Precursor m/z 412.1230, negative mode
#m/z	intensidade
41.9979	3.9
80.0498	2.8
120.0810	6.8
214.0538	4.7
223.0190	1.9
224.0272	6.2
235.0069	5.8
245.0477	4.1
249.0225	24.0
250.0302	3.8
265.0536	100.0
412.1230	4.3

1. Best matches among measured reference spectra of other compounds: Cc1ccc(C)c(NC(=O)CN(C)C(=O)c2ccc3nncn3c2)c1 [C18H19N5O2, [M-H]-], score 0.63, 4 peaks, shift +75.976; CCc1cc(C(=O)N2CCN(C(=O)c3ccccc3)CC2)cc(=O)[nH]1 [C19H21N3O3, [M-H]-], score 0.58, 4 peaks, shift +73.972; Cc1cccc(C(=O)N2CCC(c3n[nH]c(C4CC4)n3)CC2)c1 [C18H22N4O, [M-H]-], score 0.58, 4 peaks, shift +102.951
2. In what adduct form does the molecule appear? [M-H]-
3. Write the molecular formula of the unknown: C22H21ClFN3O2
4. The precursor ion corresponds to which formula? C22H20ClFN3O2-
5. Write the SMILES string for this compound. Cc1ccc(C)c(NC(=O)N2CCc3c(c(=O)c4ccc(Cl)c(F)c4n3C)C2)c1
6. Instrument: Orbitrap ID-X
7. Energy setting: NCE 20/30/60 merged
